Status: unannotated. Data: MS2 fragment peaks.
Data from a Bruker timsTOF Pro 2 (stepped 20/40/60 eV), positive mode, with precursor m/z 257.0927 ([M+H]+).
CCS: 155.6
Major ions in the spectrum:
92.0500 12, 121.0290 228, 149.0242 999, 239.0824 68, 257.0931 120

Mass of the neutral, [M+H]+ basis: 257.0927 - 1.0073 = 256.0854 Da
Of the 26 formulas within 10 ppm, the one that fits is C14H12N2O3 (+2.5 ppm, RDBE 10).
Product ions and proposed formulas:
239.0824 C14H11N2O2+, loss of water (H2O)
149.0242 C8H5O3+, loss of C6H8N2
121.0290 C7H5O2+, loss of C7H8N2O
Bond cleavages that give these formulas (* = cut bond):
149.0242 *C(=O)c1ccc2c(c1)OCO2
121.0290 *c1ccc2c(c1)OCO2
What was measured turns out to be O=C(NCc1ccccn1)c1ccc2c(c1)OCO2, i.e. C14H12N2O3.
